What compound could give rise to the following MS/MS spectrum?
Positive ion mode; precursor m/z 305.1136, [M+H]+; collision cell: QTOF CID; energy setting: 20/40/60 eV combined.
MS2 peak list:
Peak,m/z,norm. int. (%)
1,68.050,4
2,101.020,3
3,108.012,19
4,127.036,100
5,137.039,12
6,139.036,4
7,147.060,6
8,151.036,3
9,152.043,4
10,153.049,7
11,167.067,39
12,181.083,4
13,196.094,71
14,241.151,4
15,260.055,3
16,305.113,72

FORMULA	C13H18F2N2O2S
GROUPS	sulfonamide, benzene ring, piperidine, aryl fluoride
SMILES	Fc1ccc(F)c(C2CCCN(S(=O)(=O)N(C)C)C2)c1
